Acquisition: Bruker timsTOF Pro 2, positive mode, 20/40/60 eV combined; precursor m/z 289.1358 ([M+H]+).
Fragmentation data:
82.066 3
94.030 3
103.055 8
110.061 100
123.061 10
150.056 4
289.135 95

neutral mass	288.1274
precursor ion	C16H18FN2O2+
fragments	150.056 C8H8NO2+, 123.061 C8H8F+, 82.066 C5H8N+
formula	C16H17FN2O2
rdbe	9
groups	amide; benzene ring; pyridine; aryl fluoride
smiles	c1nc(C)ccc1OCC(=O)NC(C)c1ccc(F)cc1
